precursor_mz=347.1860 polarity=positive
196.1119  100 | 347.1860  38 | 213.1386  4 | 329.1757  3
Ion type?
[M+H]+
Formulas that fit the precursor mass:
C11H20F2N10O (-0.7 ppm), C17H27FO6 (-1.3 ppm), C21H22N4O (-1.8 ppm), C18H28F2O2S (+2.6 ppm); 21 CHNOPSFCl formulas within 5 ppm
Best-fit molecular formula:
C21H22N4O
Elemental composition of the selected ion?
C21H23N4O+
Major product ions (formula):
329.1757 C21H21N4+; 213.1386 C14H17N2+; 196.1119 C14H14N+
Structure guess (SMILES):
Cc1ccc(CC(NC(=O)c2n[nH]c3c2CCC3)c2ccccn2)cc1
Which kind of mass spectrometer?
Orbitrap ID-X
Energy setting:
20% (normalized)
